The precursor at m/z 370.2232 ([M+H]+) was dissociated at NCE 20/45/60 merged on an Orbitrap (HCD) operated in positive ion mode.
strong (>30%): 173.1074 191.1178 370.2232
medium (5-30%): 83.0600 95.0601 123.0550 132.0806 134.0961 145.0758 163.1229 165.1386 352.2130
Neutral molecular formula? C20H27N5O2
Top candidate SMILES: Cn1cc(C(=O)Nc2ccc(N3CCOCC3)cn2)c(C2CCCCC2)n1
